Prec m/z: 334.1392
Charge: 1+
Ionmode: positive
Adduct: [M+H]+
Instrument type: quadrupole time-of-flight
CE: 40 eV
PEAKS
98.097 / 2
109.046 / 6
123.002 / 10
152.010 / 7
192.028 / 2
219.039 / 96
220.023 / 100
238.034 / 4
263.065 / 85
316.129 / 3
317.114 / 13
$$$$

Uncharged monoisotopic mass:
333.1311
Which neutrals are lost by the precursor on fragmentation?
H3N (ammonia) to 317.114
Give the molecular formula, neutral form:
C17H20FN3OS
Number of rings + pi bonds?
9
Structure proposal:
CC1(C)CN(C(=O)c2csc(Cc3cccc(F)c3)n2)CCN1
